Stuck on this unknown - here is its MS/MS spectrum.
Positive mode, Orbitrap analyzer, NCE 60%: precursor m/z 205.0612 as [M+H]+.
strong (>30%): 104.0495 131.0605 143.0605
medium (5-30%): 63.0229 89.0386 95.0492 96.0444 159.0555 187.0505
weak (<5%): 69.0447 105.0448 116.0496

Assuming [M+H]+, subtracting the adduct gives 205.0612 - 1.0073 = 204.0539 Da for the neutral.
4 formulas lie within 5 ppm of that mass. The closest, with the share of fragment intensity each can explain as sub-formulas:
C10H8N2O3 +2.1 ppm, 100%
C8H10F2N2S +3.2 ppm, 28%
C7H9FN2O4 -3.5 ppm, 10%
The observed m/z 143.0605 matches C9H7N2+, which is contained in C10H8N2O3 and absent from C8H10F2N2S.
C10H8N2O3 explains the most fragment signal, so it is taken as the formula (+2.1 ppm, 8 rings plus double bonds).
Going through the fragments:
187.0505 C10H7N2O2+, loss of water (H2O)
159.0555 C9H7N2O+, loss of formic acid (or H2O + CO) (CH2O2)
143.0605 C9H7N2+, loss of CH2O3
131.0605 C8H7N2+, loss of C2H2O3
95.0492 C6H7O+, loss of C4H2N2O2
69.0447 C3H5N2+, loss of C7H4O3
63.0229 C5H3+, loss of C5H6N2O3
Likely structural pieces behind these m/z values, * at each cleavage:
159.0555 *c1cc(-n2ccnc2)ccc1O
143.0605 *c1ccc(-n2ccnc2)cc1*
95.0492 *c1ccc(O)c(*)c1
69.0447 *n1ccnc1
In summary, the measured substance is O=C(O)c1cc(-n2ccnc2)ccc1O, of composition C10H8N2O3.
